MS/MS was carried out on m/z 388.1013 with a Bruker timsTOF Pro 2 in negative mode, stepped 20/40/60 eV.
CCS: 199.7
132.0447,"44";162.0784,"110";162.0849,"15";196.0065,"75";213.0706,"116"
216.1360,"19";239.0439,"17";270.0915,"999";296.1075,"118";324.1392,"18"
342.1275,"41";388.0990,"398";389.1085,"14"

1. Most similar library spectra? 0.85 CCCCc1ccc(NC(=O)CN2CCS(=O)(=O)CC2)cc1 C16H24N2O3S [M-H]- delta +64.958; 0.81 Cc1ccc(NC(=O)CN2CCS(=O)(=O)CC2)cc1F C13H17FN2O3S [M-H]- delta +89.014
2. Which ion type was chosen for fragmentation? [M-H]-
3. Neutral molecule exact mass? 389.1079
4. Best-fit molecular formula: C15H23N3O5S2
5. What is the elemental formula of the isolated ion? C15H22N3O5S2-
6. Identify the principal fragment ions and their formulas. 296.1075 C13H18N3O3S-; 270.0915 C11H16N3O3S-; 213.0706 C9H13N2O2S-
7. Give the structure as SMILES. C(=O)(CN1CCS(=O)(=O)CC1)Nc1ccc(C)c(S(=O)(=O)N(C)C)c1
